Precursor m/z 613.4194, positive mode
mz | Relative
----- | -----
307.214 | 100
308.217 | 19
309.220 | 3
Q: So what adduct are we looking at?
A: [2M+H]+
Q: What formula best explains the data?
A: C16H26N4O2
Q: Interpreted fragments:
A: 307.214 C16H27N4O2+
Q: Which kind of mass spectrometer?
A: Bruker timsTOF Pro 2
Q: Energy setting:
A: 20 eV
Q: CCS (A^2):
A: 272.7
